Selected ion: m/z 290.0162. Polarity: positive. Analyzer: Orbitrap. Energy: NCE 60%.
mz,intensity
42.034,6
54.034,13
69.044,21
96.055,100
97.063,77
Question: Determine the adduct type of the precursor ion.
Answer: [M+H]+
Question: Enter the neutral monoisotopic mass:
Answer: 289.0088
Question: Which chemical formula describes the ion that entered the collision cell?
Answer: C10H10ClFN3O2S+
Question: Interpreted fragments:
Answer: 97.063 C4H7N3+, 96.055 C4H6N3+, 69.044 C3H5N2+
Question: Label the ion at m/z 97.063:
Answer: C4H7N3+
Question: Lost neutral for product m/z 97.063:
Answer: C6H3ClFO2S
Question: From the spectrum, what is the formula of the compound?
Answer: C10H9ClFN3O2S
Question: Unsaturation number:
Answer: 7
Question: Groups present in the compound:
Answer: sulfonamide; benzene ring; pyrazole; aryl fluoride; aryl chloride
Question: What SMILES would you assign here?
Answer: Cn1ccc(NS(=O)(=O)c2cccc(Cl)c2F)n1
